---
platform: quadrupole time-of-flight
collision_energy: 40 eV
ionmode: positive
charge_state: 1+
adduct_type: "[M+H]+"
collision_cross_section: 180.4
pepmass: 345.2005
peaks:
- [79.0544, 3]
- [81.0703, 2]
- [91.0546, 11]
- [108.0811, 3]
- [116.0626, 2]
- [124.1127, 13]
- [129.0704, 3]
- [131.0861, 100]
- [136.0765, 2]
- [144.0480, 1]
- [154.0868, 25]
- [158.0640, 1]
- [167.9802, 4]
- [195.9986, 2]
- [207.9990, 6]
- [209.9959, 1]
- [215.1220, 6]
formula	C20H28N2OS
groups	amide, tertiary amine, thioether, benzene ring, piperidine
smiles	O=C(CSC1CCCc2ccccc21)NC1CCN(C2CC2)CC1
name	N-(1-cyclopropylpiperidin-4-yl)-2-(1,2,3,4-tetrahydronaphthalen-1-ylsulfanyl)acetamide
